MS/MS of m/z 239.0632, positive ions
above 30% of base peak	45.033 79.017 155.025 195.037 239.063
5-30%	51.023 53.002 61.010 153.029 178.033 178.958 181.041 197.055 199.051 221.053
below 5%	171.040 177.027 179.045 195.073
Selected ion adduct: [M+H]+
Neutral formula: C8H9F3N2O3
Peak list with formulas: 221.053 C8H8F3N2O2+; 195.037 C6H6F3N2O2+; 181.041 C8H6FN2O2+; 155.025 C6H4FN2O2+; 45.033 C2H5O+
Resolved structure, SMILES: Cc1nn(CCO)c(C(F)(F)F)c1C(=O)O
Which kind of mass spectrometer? Orbitrap ID-X
Energy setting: NCE 20/30/60 merged
